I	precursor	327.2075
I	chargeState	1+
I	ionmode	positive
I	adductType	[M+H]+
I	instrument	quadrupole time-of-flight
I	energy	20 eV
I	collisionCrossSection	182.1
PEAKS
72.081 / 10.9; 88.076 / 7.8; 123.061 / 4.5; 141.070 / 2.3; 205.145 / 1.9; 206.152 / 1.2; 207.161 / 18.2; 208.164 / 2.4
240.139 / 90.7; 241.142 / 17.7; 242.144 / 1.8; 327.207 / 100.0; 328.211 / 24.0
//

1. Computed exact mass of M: 326.1994
2. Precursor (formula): C20H27N2O2+
3. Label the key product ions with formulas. 240.139 C16H18NO+, 88.076 C4H10NO+, 72.081 C4H10N+
4. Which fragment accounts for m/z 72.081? C4H10N+
5. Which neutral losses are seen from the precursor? C4H9NO (morpholine) to 240.139
6. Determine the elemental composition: C20H26N2O2
7. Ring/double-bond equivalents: 9
8. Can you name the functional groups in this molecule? amide, tertiary amine, benzene ring, morpholine
9. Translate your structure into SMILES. CC(C)(CNC(=O)Cc1ccc2ccccc2c1)N1CCOCC1
10. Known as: N-[2-methyl-2-(morpholin-4-yl)propyl]-2-(naphthalen-2-yl)acetamide
